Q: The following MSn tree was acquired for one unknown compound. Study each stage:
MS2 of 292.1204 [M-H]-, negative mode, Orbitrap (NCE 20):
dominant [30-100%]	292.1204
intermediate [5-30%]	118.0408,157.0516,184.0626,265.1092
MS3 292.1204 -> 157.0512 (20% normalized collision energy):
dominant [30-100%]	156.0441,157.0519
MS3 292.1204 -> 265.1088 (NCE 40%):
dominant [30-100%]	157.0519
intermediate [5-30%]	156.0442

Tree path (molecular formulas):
C16H14N5O- -(C8H9NO)-> C8H5N4-
C16H14N5O- -(CHN)-> C15H13N4O-
1. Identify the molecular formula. C16H15N5O
2. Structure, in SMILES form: c1ccnc(-n2cc(NC(=O)C3=C(C)CCC3)cn2)c1C#N
